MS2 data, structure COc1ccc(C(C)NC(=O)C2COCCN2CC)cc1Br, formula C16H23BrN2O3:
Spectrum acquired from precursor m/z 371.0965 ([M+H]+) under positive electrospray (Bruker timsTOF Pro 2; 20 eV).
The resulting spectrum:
114.092 -- 39 C6H12NO+, 159.114 -- 5 C7H15N2O2+, 212.991 -- 100 C9H10BrO+, 371.097 -- 35 C16H24BrN2O3+
Collision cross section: 182.2
